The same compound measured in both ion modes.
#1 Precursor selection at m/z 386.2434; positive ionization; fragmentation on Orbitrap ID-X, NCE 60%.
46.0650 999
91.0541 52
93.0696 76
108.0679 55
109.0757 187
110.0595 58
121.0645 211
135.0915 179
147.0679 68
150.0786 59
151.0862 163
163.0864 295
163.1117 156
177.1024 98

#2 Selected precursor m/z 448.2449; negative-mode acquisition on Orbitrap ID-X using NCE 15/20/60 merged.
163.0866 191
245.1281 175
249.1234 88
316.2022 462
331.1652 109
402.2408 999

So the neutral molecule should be 403.2467 from 386.2434 as [M+H-H2O]+; 403.2467 from 448.2449 as [M+HCOO]-.
What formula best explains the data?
C22H33N3O4
Product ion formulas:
from the [M+H-H2O]+ precursor, 163.0864 C9H11N2O+; 151.0862 C8H11N2O+; 135.0915 C8H11N2+; 121.0645 C8H9O+; 109.0757 C6H9N2+
Putative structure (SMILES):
Cc1[nH]c(C(=O)N2CCC(CC(=O)N3CCCC3)CC2)c(C)c1C(=O)OC(C)C
Which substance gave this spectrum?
PROPAN-2-YL 2,4-DIMETHYL-5-{4-[2-OXO-2-(PYRROLIDIN-1-YL)ETHYL]PIPERIDINE-1-CARBONYL}-1H-PYRROLE-3-CARBOXYLATE
